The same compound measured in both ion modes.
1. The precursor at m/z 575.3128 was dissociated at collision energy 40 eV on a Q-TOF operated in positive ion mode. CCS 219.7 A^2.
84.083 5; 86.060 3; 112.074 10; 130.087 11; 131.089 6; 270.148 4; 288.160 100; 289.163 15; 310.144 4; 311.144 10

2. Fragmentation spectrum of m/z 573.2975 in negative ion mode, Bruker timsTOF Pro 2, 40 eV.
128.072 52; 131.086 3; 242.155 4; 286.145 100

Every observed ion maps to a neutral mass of 287.1528 from 575.3128 as [2M+H]+; 287.1524 from 573.2975 as [2M-H]-.
Formula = C17H21NO3
Fragments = from the [2M-H]- precursor, 286.145 C17H20NO3-; 242.155 C16H20NO-; 128.072 C6H10NO2-
Smiles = O=C(O)C1CCCN(C(=O)C2CCCc3ccccc32)C1
